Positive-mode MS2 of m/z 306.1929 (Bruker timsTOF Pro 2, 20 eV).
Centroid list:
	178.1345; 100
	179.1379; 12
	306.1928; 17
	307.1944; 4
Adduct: [M+H]+
Formula: C15H23N5O2
Smiles: n1oc(CN2CCCC(c3cc(C)[nH]n3)C2)nc1CCOC
Name: 1-{[3-(2-methoxyethyl)-1,2,4-oxadiazol-5-yl]methyl}-3-(5-methyl-1H-pyrazol-3-yl)piperidine
